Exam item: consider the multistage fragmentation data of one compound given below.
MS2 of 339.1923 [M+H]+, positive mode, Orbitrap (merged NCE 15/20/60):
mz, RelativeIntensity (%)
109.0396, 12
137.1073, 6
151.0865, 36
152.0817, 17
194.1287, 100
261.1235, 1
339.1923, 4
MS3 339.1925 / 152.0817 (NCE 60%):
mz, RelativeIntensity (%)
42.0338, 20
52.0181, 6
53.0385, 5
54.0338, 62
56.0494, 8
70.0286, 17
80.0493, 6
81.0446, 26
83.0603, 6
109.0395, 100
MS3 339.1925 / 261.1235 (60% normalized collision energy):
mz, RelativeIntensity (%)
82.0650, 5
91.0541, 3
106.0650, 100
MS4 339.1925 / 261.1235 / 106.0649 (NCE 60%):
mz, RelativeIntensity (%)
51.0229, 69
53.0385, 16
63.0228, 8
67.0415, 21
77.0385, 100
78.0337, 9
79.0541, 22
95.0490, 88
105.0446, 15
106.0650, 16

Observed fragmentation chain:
C18H23N6O+, minus C11H13N3 gives C7H10N3O+
1. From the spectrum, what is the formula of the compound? C18H22N6O
2. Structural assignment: CC(C)c1cc(C(=O)NCCn2cc(-c3ccccc3)nn2)n(C)n1
